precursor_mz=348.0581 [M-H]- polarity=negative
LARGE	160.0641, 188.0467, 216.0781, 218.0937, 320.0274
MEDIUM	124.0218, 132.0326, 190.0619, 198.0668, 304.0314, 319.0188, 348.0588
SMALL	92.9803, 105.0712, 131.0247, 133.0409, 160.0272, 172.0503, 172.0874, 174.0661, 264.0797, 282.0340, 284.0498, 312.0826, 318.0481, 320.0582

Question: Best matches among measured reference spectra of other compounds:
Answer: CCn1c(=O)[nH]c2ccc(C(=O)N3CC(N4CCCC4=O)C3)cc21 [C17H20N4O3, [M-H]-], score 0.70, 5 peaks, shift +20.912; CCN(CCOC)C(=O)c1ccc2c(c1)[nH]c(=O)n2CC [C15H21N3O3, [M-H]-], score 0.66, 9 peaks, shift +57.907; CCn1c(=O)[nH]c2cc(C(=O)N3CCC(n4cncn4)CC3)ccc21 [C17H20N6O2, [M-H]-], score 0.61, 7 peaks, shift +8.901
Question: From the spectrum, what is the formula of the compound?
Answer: C16H16ClN3O2S
Question: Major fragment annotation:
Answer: 320.0274 C14H11ClN3O2S-; 216.0781 C11H10N3O2-; 188.0467 C9H6N3O2-
Question: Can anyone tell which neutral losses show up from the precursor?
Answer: C2H4 (ethylene) to 320.0274
Question: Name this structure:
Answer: N-[(5-chlorothiophen-2-yl)methyl]-1-ethyl-N-methyl-2-oxo-2,3-dihydro-1H-1,3-benzodiazole-5-carboxamide
Question: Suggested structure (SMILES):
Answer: CCn1c(=O)[nH]c2cc(C(=O)N(C)Cc3ccc(Cl)s3)ccc21
Question: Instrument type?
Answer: Bruker timsTOF Pro 2
Question: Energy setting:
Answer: 40 eV
Question: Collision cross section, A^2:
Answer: 187.8
